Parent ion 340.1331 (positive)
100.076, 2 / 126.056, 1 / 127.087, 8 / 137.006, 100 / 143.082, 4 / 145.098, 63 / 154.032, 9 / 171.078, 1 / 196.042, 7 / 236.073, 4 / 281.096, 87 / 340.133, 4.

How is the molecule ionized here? [M+H]+. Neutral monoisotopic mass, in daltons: 339.1253. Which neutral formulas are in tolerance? C15H19ClFN5O (-1.2 ppm), C15H21N3O4S (+1.6 ppm), C12H22FN3O5S (-1.8 ppm), C16H14FN7O (+4.2 ppm), C8H21F3N5O4P (-7.4 ppm); 59 CHNOPSFCl formulas within 10 ppm. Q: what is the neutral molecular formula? C15H21N3O4S. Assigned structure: CC(=O)NC(CC(=O)N1CCCC(O)(C(N)=O)C1)c1cccs1. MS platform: Bruker timsTOF Pro 2. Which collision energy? 20 eV.
